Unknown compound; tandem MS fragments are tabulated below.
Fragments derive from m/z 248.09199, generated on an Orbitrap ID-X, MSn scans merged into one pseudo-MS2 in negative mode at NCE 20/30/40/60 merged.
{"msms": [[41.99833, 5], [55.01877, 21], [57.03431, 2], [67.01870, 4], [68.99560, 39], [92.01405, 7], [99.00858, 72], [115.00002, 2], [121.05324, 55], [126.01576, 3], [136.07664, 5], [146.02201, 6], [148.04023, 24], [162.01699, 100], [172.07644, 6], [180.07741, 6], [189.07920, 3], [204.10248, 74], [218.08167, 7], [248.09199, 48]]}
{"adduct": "[M-H]-", "formula": "C13H15NO4", "smiles": "COc1ccc(C)cc1N1CC(C(=O)O)CC1=O"}
